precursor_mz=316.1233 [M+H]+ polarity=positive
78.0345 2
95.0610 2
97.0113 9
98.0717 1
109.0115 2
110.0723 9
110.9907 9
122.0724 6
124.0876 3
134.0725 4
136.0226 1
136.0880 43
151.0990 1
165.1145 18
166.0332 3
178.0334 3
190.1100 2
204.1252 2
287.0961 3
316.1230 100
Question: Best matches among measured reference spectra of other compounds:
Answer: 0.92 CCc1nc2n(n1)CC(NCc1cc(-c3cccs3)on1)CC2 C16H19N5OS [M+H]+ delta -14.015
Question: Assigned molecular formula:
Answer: C15H17N5OS
Question: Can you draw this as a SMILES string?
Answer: Cc1nc2n(n1)CC(NCc1cc(-c3cccs3)on1)CC2
Question: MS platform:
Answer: Bruker timsTOF Pro 2
Question: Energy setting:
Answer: stepped 20/40/60 eV
Question: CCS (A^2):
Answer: 171.9
